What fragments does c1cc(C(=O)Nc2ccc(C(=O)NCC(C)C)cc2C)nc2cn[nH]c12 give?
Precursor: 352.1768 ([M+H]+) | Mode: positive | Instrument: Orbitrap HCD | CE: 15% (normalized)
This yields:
352.1761 : 100 [C19H22N5O2+], 189.1385 : 18 [C12H17N2+], 133.0759 : 9 [C8H9N2+], 164.0453 : 5, 279.0877 : 4 [C15H11N4O2+], 253.1081 : 4 [C14H13N4O+], 134.0599 : 3 [C8H8NO+]
